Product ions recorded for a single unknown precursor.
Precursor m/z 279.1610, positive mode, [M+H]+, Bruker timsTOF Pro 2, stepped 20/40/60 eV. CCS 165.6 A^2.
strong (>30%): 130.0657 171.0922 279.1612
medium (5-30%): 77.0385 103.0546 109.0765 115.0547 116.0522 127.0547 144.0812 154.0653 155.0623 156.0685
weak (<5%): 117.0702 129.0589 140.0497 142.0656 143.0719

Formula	C17H18N4
Smiles	c1cccc(-c2nn(C)cc2CNc2cnccc2C)c1
